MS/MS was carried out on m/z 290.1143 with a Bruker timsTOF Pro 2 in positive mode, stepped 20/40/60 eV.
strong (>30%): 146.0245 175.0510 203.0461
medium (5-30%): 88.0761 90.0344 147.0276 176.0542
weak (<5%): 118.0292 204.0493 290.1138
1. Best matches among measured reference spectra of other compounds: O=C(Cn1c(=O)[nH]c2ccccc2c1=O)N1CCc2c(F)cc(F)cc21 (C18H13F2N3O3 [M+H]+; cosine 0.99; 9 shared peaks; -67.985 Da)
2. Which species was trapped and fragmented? [M+H]+
3. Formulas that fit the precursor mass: C14H15N3O4 (+2.7 ppm), C8H16N7O3P (+6.2 ppm), C10H21ClFNO5 (-7.6 ppm); 33 CHNOPSFCl formulas within 10 ppm
4. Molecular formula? C14H15N3O4
5. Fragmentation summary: 203.0461 C10H7N2O3+, 175.0510 C9H7N2O2+, 146.0245 C8H4NO2+
6. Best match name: 3-[2-(morpholin-4-yl)-2-oxoethyl]-1,2,3,4-tetrahydroquinazoline-2,4-dione
7. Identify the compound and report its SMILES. O=C(Cn1c(=O)[nH]c2ccccc2c1=O)N1CCOCC1
